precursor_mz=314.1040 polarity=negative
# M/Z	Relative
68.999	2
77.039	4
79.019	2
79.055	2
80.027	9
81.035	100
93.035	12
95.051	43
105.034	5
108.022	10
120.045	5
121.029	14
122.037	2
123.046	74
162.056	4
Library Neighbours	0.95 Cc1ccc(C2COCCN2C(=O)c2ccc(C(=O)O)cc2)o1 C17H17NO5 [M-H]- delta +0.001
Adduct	[M-H]-
Neutral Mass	315.1107
Formula	C17H17NO5
Smiles	Cc1ccc(C2COCCN2C(=O)c2cccc(C(=O)O)c2)o1
Instrument	Bruker timsTOF Pro 2
Collision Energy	40 eV
Ccs	180.6
